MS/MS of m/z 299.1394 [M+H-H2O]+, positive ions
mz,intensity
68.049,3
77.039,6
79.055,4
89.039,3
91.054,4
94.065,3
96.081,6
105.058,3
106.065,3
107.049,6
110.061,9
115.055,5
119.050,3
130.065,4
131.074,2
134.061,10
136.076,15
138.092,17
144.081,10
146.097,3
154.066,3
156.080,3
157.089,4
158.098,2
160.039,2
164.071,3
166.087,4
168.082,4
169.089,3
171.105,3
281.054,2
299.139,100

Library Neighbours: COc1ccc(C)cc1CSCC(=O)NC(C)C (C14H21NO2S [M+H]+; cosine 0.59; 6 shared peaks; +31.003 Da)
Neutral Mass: 316.1423
Candidate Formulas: C9H22ClFN6O3 (+0.3 ppm), C10H20N8O2S (-1.0 ppm), C17H20N2O4 (+1.2 ppm), C15H19F3N2O2 (+8.9 ppm), C14H24N2O4S (-9.5 ppm); 46 CHNOPSFCl formulas within 10 ppm
Formula: C17H20N2O4
Diagnostic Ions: 91.054 = benzyl/tropylium; 77.039 = phenyl
Smiles: C(=O)(NCc1cccc(C(=O)O)c1)C(C)Cc1c(C)noc1C
Instrument: Bruker timsTOF Pro 2
Collision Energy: stepped 20/40/60 eV
Ccs: 159.1
